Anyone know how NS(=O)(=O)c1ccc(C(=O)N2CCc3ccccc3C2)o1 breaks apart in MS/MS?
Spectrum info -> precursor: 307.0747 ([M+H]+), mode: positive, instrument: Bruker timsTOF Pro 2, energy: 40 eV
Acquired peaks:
105.0700:24[C8H9+] 110.0238:10[C5H4NO2+] 111.0078:31 115.0546:20[C9H7+] 117.0699:19[C9H9+] 128.0597:27 132.0810:100[C9H10N+] 141.0703:10 142.0679:20 143.0824:14 153.0705:12 168.0809:24[C12H10N+] 169.0880:17 170.0965:26[C12H12N+] 173.9859:86[C5H4NO4S+] 198.0921:10[C13H12NO+]
